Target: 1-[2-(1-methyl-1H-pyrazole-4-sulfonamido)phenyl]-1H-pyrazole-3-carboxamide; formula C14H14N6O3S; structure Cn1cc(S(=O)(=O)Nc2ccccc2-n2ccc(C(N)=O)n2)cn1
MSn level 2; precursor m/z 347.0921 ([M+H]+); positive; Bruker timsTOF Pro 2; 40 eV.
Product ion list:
(109.040 30%), (128.050 10%), (131.061 19%), (145.007 14%), (156.056 36%), (157.064 53%), (184.051 100%), (185.063 59%)
